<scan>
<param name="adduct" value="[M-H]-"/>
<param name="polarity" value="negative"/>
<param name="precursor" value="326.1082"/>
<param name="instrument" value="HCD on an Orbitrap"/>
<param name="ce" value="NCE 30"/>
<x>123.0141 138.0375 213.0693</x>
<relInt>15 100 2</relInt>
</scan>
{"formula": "C16H17N5OS", "name": "3-({IMIDAZO[1,2-A]PYRAZIN-3-YL}AMINO)-N-[4-(METHYLSULFANYL)PHENYL]PROPANAMIDE", "smiles": "CSc1ccc(NC(=O)CCNc2cnc3cnccn23)cc1"}
